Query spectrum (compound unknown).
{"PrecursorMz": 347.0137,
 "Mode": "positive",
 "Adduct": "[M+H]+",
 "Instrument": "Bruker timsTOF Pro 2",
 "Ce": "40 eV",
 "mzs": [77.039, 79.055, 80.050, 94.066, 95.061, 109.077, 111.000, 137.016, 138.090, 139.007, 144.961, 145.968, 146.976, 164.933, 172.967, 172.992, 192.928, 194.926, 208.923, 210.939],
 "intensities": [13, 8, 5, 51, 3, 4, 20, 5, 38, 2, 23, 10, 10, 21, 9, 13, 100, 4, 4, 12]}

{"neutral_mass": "346.0058", "formula": "C12H12Cl2N4O2S", "smiles": "c1cc(Cl)c(Cl)cc1S(=O)(=O)C(C)c1nnnn1C1CC1"}
